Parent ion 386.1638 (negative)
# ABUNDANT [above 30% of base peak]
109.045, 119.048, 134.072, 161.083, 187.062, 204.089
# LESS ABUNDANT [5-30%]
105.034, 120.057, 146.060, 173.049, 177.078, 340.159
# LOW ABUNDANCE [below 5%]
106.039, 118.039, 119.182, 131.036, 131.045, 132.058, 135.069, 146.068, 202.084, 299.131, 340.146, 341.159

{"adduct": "[M+HCOO]-", "formula": "C18H20FN5O", "precursor_ion": "C19H21FN5O3-", "fragments": "204.089 C9H10N5O-, 187.062 C9H7N4O-, 161.083 C8H9N4-, 134.072 C7H8N3-, 109.045 C7H6F-", "smiles": "Cc1cc(F)ccc1C(C)NC(=O)c1cn(C)nc1-c1cnn(C)c1", "instrument": "Bruker timsTOF Pro 2", "collision_energy": "40 eV", "ccs": "210.8"}
